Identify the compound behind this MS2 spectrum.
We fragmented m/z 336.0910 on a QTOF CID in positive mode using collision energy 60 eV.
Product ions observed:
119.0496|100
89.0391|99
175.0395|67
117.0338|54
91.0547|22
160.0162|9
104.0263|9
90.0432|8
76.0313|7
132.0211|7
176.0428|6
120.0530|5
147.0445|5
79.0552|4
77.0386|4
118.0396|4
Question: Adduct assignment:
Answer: [M+H]+
Question: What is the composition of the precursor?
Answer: C16H18NO5S+
Question: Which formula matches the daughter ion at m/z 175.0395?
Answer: C10H7O3+
Question: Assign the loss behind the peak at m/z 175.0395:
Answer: C6H11NO2S
Question: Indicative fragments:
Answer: 77.0386 = phenyl
Question: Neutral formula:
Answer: C16H17NO5S
Question: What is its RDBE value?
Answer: 9
Question: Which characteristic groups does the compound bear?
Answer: amide, methoxy, benzene ring, furan
Question: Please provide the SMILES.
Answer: COc1cccc2cc(C(=O)N3CC(C4CS(=O)(=O)C4)C3)oc12
